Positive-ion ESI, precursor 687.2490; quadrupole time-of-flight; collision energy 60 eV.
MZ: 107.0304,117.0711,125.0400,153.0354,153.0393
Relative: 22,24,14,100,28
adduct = [2M+H]+
formula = C19H18FNO4
smiles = O=C(c1ccc(CO)c(F)c1)N1CCCC1c1ccc2c(c1)OCO2
